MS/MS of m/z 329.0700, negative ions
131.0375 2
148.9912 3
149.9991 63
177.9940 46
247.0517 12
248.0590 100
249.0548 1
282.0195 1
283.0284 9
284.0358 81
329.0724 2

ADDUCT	[M-H]-
NEUTRAL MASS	330.0771
FORMULA	C17H15ClN2O3
PRECURSOR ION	C17H14ClN2O3-
FRAGMENTS	284.0358 C15H9ClN2O2-, 248.0590 C15H8N2O2-, 149.9991 C7H3ClN2-
SMILES	O=c1[nH]c(Cc2ccc(OCCO)cc2)nc2ccc(Cl)cc12
INSTRUMENT	Bruker timsTOF Pro 2
COLLISION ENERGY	40 eV
CCS	185.2
